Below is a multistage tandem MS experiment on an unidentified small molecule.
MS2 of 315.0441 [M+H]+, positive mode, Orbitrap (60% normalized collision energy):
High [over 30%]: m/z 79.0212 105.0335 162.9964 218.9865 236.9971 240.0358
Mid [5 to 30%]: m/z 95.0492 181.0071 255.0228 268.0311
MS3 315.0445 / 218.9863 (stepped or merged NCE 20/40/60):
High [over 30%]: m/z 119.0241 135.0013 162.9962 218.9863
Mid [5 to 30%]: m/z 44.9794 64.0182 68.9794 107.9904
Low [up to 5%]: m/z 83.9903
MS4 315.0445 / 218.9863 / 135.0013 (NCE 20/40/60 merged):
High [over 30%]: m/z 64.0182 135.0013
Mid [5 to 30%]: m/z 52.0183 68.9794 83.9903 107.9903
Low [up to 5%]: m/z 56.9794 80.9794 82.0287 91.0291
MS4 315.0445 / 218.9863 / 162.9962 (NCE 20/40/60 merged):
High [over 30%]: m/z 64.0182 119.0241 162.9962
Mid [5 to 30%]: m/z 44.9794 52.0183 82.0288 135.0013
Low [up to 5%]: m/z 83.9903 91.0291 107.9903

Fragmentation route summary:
C15H11N2O4S+, minus C6H8O gives C9H3N2O3S+, minus C3O3 gives C6H3N2S+
C15H11N2O4S+, minus C6H8O gives C9H3N2O3S+, minus C2O2 gives C7H3N2OS+
- Which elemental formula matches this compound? C15H10N2O4S
- Compound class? Carbonyl compounds
- Any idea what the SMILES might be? Nc1c(C(=O)c2ccccc2)sc2[nH]c(=O)c(C(=O)O)cc12
